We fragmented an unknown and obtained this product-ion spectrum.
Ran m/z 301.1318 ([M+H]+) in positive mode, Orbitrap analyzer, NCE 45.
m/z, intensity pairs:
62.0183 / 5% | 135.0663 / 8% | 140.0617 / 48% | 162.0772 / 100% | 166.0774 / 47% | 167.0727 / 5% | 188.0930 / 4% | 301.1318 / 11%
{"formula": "C13H13FN8", "smiles": "c1(N2CCN(c3ncnc4nc[nH]c34)CC2)ncc(F)cn1"}
